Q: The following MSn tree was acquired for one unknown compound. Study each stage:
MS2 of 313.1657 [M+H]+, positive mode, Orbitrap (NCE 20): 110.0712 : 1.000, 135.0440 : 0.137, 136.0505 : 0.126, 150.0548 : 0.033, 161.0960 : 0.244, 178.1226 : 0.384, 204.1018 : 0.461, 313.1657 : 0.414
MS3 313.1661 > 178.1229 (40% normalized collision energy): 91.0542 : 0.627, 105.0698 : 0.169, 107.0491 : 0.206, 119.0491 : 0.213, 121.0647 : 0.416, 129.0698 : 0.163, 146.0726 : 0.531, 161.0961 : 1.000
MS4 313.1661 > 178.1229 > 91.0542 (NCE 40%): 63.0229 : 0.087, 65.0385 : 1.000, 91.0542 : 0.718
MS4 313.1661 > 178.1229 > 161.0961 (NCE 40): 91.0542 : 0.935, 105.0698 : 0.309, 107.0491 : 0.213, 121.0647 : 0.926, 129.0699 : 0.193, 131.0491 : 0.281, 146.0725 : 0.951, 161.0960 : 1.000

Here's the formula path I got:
C17H21N4O2+ -(C6H5N3O)-> C11H16NO+ -(C4H9NO)-> C7H7+
C17H21N4O2+ -(C6H5N3O)-> C11H16NO+ -(H3N)-> C11H13O+
Formula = C17H20N4O2
Smiles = COc1ccc(C2CCCN2C(=O)Nc2ccnc(C)n2)cc1
